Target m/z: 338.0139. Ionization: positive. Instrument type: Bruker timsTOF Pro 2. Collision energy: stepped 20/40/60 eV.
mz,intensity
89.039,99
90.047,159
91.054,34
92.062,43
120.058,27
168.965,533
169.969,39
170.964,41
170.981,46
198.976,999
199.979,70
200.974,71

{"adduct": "[M+H]+", "neutral_mass": "337.0062", "formula": "C13H12BrN3O3", "fragments": "198.976 C8H8BrO+; 170.981 C7H8Br+; 168.965 C7H6Br+; 90.047 C7H6+; 89.039 C7H5+", "smiles": "COc1ccc(Br)cc1Cn1nc(C(N)=O)ccc1=O"}
